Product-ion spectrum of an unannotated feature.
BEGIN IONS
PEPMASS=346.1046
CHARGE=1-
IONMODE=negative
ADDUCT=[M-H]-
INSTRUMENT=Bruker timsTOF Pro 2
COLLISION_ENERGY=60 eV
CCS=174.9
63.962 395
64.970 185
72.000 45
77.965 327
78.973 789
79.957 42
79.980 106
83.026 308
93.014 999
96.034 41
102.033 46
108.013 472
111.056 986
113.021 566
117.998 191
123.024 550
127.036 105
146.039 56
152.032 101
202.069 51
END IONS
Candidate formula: C14H19F2N3O3S
Substructure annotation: lactam; sulfonamide; benzene ring; aryl fluoride
Identify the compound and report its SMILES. CN(C)S(=O)(=O)NC1CCCN(Cc2ccc(F)cc2F)C1=O
